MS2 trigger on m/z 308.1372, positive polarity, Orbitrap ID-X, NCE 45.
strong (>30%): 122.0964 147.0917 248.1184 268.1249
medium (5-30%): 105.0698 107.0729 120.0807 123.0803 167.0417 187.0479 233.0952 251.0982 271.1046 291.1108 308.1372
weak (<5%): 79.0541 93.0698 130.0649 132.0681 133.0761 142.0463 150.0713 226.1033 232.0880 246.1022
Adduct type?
[M+H]+
Chemical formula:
C16H16F3N3
What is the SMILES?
Cc1cc(C)cc(NC(N)=Nc2ccccc2C(F)(F)F)c1
Identity:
1A-116
